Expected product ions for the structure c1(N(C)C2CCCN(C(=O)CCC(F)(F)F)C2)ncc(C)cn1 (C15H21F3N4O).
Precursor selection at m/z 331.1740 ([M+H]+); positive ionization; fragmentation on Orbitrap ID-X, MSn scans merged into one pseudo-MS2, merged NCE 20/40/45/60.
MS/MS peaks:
- Abundant [>30%]: 84.0806 331.1737 208.0944
- Less abundant [5-30%]: 188.0882 77.0196 124.0868 56.0494 125.0206
